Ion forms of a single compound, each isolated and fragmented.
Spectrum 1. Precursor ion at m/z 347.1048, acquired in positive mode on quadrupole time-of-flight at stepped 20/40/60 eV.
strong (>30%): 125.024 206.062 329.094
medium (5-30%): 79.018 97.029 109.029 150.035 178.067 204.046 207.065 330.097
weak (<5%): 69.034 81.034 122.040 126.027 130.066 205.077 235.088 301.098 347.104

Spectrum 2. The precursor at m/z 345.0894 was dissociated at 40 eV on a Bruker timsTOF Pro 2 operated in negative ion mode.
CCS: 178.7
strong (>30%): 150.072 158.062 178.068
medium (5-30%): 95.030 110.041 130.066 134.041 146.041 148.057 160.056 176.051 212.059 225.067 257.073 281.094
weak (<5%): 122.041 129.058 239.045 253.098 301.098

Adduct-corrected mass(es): 346.0975 from 347.1048 as [M+H]+; 346.0967 from 345.0894 as [M-H]-.
FORMULA	C17H15FN2O5
FRAGMENTS	from the [M-H]- precursor, 178.068 C10H9FNO-; 158.062 C10H8NO-; 150.072 C9H9FN-; 130.066 C9H8N-; 95.030 C6H4F-
SMILES	O=C(O)c1ccc(CNC(=O)c2cc(N3CCCC3=O)ccc2F)o1
